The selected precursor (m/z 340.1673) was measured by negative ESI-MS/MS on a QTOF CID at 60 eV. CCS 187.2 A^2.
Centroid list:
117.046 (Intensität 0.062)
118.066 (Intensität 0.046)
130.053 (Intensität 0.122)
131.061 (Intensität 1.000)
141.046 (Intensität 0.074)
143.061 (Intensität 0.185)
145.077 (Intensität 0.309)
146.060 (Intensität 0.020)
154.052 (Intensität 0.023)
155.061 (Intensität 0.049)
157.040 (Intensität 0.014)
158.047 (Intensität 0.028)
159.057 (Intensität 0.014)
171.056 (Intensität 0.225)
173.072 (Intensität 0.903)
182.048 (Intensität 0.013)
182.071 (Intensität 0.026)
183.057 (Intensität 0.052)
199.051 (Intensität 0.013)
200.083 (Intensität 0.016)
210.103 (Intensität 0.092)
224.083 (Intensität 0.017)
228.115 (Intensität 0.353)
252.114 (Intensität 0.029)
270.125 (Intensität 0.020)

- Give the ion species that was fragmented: [M-H]-
- what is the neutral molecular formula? C19H23N3O3
- SMILES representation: CCCC(=O)N1CCCC1C(=O)Nc1cccc(-c2ncco2)c1C
